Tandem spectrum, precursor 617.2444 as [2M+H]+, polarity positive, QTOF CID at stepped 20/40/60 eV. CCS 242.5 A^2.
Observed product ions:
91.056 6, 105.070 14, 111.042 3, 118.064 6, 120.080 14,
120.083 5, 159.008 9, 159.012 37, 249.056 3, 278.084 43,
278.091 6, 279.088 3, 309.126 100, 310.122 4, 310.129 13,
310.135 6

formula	C15H20N2O3S
smiles	CNCc1ccc(CNS(=O)(=O)c2cc(C)oc2C)cc1
